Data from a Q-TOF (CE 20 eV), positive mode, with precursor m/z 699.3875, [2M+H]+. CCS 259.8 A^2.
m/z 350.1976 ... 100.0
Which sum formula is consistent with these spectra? C20H23N5O. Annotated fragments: 350.1976 C20H24N5O+.
